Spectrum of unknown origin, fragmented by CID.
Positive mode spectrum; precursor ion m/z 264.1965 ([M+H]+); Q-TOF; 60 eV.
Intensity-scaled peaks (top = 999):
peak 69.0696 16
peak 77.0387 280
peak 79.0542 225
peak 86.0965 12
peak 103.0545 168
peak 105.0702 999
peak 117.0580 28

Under [M+H]+, neutral M equals 264.1965 - 1.0073 = 263.1892 Da.
Tolerance 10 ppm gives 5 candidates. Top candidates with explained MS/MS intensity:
C9H25N7S 0.0 ppm, 2%
C13H26FNO3 -1.7 ppm, 2%
C16H25NO2 +2.6 ppm, 100%
C11H26ClN5 +5.9 ppm, 2%
C9H22FN7O +8.5 ppm, 3%
The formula C16H25NO2 best accounts for the observed fragments, at +2.6 ppm and RDBE 5.
The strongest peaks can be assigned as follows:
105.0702 C8H9+, loss of C8H17NO2
103.0545 C8H7+, loss of C8H19NO2
79.0542 C6H7+, loss of C10H19NO2
77.0387 C6H5+, loss of C10H21NO2; phenyl
Substructures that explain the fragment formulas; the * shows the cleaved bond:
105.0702 *Cc1ccc(C)cc1
103.0545 *Cc1ccc(C)cc1
79.0542 *c1ccc(*)cc1
77.0387 *c1ccc(*)cc1
Verdict: N-(1-hydroxy-4,4-dimethylpentan-3-yl)-2-(4-methylphenyl)acetamide, formula C16H25NO2, SMILES OCCC(NC(=O)Cc1ccc(C)cc1)C(C)(C)C.
Positional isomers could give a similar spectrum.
